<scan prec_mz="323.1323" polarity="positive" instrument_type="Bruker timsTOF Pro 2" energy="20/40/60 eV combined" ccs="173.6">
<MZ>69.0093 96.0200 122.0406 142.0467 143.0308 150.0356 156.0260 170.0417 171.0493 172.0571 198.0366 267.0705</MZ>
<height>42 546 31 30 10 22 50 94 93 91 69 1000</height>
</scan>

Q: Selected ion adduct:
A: [M+H]+
Q: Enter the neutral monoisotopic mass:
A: 322.1241
Q: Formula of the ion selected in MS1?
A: C15H17F2N4O2+
Q: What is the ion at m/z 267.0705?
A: C11H9F2N4O2+
Q: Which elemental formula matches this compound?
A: C15H16F2N4O2
Q: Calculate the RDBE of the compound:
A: 9
Q: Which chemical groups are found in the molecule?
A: amide, benzene ring, aryl fluoride
Q: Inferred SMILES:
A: CC(C)(C)n1cnc(C(=O)N2CCOc3c2ccc(F)c3F)n1
